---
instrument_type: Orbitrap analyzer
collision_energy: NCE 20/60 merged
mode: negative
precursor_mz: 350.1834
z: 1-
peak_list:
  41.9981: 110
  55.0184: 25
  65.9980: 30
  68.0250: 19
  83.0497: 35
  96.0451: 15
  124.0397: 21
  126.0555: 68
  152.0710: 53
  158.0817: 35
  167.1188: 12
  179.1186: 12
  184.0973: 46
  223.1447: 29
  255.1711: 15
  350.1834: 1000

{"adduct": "[M-H]-", "candidate_formulas": "C16H25N5O4 (+0.1 ppm), C16H31ClFN3S (-1.3 ppm), C17H26FN5S (+3.9 ppm), C19H24F3N3 (-4.4 ppm), C14H30N3O5P (-4.6 ppm); 15 CHNOPSFCl formulas within 5 ppm", "formula": "C16H25N5O4", "diagnostic_ions": "41.9981 = cyanate", "rdbe": "7", "smiles": "COC1(C(=O)NC2CCN(C(=O)c3cn[nH]n3)C(C)C2)CCCOC1"}
